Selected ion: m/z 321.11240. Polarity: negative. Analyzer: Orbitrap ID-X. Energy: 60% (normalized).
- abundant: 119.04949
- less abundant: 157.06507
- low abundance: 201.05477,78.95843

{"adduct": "[M-H]-", "neutral_mass": "322.1205", "formula": "C20H18O4", "fragments": "157.06507 C11H9O-; 119.04949 C8H7O-", "class": "Phenylpropanoids and polyketides / Linear 1,3-diarylpropanoids", "np_class": "Shikimates and Phenylpropanoids > Flavonoids", "smiles": "CC1(C)C=Cc2c(ccc(C(=O)C=Cc3ccc(O)cc3)c2O)O1", "name": "Isobavachromene", "main_family": "Moraceae"}
